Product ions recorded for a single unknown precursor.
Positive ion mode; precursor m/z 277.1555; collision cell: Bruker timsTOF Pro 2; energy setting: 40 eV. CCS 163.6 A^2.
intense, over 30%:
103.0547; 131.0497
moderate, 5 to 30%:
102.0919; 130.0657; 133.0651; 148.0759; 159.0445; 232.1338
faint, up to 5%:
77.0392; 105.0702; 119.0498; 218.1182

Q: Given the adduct [M+H]+, what is the neutral mass? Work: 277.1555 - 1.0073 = 276.1482 Da.
Formula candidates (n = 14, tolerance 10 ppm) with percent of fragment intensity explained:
C8H20N8OS +0.5 ppm, 27%
C15H20N2O3 +3.0 ppm, 100%
C10H21ClN6O +6.1 ppm, 24%
C9H21N6O2P +6.7 ppm, 27%
C8H17FN8O2 +8.6 ppm, 72%
C15H20N2O3 accounts for the largest share of fragment intensity and is selected (+3.0 ppm, RDBE 7).
Annotated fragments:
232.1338 C14H18NO2+, loss of formamide (or NH3 + CO) (CH3NO)
159.0445 C10H7O2+, loss of C5H14N2O
131.0497 C9H7O+, loss of C6H14N2O2
103.0547 C8H7+, loss of C7H14N2O3
102.0919 C5H12NO+, loss of C10H9NO2
Cleaved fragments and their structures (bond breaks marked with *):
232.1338 *c1ccccc1CCC(=O)N1CCOC(C)C1
159.0445 *C(=O)CCc1ccccc1C(*)=O
103.0547 *CCc1ccccc1*
102.0919 *N1CCOC(C)C1
Structure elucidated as CC1CN(C(=O)CCc2ccccc2C(N)=O)CCO1; its formula is C15H20N2O3.
